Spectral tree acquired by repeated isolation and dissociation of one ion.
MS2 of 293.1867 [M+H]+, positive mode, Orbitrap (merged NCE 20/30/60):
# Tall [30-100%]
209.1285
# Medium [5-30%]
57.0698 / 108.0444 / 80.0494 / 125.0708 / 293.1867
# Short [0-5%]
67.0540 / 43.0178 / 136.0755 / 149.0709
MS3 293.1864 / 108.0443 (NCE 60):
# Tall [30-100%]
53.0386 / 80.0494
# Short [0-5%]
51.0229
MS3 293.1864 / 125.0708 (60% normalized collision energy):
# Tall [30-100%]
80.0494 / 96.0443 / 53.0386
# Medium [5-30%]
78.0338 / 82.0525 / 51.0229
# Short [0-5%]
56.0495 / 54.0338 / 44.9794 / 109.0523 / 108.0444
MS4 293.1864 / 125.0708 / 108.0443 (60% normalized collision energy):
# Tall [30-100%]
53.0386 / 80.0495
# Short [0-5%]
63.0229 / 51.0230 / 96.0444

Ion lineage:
C16H25N2O3+, minus C10H19NO2 gives C6H6NO+
C16H25N2O3+, minus C10H16O2 gives C6H9N2O+, minus H3N gives C6H6NO+
Formula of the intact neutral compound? C16H24N2O3. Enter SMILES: CC(C)(C)C(=O)NCc1ccnc(OC2CCOCC2)c1.
